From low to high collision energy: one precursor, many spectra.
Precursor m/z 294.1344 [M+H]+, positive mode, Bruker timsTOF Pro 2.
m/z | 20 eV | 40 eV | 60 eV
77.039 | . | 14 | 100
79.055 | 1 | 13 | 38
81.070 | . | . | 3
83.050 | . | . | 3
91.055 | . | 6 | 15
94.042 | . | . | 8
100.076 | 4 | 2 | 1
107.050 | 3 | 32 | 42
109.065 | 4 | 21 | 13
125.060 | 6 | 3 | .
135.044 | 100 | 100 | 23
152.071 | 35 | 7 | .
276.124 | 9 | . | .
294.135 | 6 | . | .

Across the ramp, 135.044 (C8H7O2+) is the base peak at the low end and 77.039 (C6H5+) at the high end.
Question: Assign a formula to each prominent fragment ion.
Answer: 152.071 C8H10NO2+, 135.044 C8H7O2+, 109.065 C7H9O+, 107.050 C7H7O+, 91.055 C7H7+, 79.055 C6H7+, 77.039 C6H5+
Question: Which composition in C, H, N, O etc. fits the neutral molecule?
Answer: C15H19NO5
Question: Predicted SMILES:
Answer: Cc1ccc(C(=O)NC2(CC(=O)O)CCOCC2)cc1O
